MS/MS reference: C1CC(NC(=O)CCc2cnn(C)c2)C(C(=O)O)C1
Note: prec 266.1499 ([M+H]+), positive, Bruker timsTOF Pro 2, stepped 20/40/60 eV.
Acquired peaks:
84.0814[0.03] <C5H10N+>,
95.0579[1.00],
112.0766[0.40] <C6H10NO+>,
130.0871[0.18] <C6H12NO2+>,
136.0879[0.03] <C7H10N3+>,
137.0719[0.44] <C7H9N2O+>,
155.0823[0.09],
248.1401[0.77] <C13H18N3O2+>,
266.1506[0.18] <C13H20N3O3+>
CCS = 158.7
